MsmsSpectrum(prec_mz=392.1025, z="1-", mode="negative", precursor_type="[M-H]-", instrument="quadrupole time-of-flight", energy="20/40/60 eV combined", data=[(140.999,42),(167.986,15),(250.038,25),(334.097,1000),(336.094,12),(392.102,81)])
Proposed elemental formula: C18H20ClN3O5. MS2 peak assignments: 334.097 C16H17ClN3O3-. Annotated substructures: carboxylic acid; amide; benzene ring; pyrazole; aryl chloride. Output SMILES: Cc1c(C(=O)Nc2ccc(OCC(=O)O)c(Cl)c2)cnn1C1CCOCC1. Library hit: 2-{2-chloro-4-[5-methyl-1-(oxan-4-yl)-1H-pyrazole-4-amido]phenoxy}acetic acid.
